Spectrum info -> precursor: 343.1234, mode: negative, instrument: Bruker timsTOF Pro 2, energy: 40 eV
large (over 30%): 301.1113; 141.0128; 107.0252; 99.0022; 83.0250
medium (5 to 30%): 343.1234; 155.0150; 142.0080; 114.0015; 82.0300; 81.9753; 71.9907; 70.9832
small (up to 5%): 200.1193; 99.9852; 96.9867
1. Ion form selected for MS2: [M-H]-
2. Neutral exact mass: 344.1307
3. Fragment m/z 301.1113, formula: C15H17N4OS-
4. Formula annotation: C17H20N4O2S
5. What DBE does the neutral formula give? 10
6. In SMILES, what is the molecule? C1CC(CNC(=O)c2csc(NC(C)=O)n2)CN1c1ccccc1
